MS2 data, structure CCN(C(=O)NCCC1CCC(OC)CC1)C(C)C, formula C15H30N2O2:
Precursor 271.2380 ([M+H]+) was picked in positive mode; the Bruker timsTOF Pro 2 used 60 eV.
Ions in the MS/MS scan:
strong (>30%): 77.038 [C6H5+] 79.054 [C6H7+] 81.070 [C6H9+]
medium (5-30%): 67.055 [C5H7+] 72.045 [C3H6NO+] 88.113 [C5H14N+] 91.054 [C7H7+] 95.074 [C6H9N+] 95.086 [C7H11+] 96.081 [C6H10N+] 109.102 [C8H13+] 124.112 [C8H14N+]
weak (<5%): 65.040 [C5H5+] 80.050 [C5H6N+] 82.064 [C5H8N+] 92.051 [C6H6N+] 92.070 93.069 [C7H9+] 107.084
Ion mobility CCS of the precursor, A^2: 161.4
